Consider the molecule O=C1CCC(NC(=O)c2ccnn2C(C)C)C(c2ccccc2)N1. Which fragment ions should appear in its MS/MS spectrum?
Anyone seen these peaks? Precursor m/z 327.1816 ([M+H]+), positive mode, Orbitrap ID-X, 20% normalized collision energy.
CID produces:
[327.1802,12] C18H23N4O2+
[310.1556,3] C18H20N3O2+
[285.1349,17] C15H17N4O2+
[268.1082,14] C15H14N3O2+
[267.1241,3] C15H15N4O+
[240.1133,3] C14H14N3O+
[175.0755,6]
[174.0914,100] C11H12NO+
[173.1074,24] C11H13N2+
[154.0973,3] C7H12N3O+
[137.0708,26] C7H9N2O+
[129.0698,2] C10H9+
[113.0344,2]
[112.0504,7] C4H6N3O+
[95.0239,10] C4H3N2O+
